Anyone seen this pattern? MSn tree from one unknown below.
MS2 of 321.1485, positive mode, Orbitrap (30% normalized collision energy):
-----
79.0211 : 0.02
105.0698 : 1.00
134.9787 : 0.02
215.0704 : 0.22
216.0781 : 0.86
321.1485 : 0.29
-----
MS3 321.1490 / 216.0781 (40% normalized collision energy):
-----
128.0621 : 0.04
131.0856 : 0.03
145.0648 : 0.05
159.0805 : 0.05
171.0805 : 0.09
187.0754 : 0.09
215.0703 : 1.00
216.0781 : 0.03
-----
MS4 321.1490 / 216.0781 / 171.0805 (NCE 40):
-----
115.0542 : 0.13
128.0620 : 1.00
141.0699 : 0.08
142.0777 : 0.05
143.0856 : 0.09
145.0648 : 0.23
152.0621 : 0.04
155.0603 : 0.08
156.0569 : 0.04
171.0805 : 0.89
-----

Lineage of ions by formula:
C21H21O3+, minus C8H9 gives C13H12O3+, minus CHO2 gives C12H11O+
Identify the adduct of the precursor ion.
[M+H]+
Anyone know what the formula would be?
C21H20O3
Tentative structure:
Cc1cccc(COc2cc(C)cc3oc(=O)c4c(c23)CCC4)c1
